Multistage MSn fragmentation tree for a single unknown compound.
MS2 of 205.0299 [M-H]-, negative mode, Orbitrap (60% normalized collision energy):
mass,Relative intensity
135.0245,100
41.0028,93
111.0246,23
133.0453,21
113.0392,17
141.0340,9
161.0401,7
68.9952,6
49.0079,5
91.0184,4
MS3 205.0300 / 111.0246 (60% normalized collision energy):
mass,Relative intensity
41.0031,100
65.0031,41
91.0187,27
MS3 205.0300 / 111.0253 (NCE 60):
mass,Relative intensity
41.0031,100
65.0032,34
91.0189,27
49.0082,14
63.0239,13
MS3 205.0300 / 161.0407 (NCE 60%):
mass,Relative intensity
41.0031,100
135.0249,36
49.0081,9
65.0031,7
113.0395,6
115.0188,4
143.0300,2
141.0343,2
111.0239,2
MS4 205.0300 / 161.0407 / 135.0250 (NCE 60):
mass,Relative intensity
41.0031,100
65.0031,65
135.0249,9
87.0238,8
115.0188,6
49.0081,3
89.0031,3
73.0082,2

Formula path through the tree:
C11H6FO3-, minus C5H2O2 gives C6H4FO-
C11H6FO3-, minus C5H2O2 gives C6H4FO-
C11H6FO3-, minus CO2 gives C10H6FO-, minus C2H2 gives C8H4FO-
FORMULA	C11H7FO3
SMILES	O=C(O)c1cc(F)ccc1-c1ccoc1
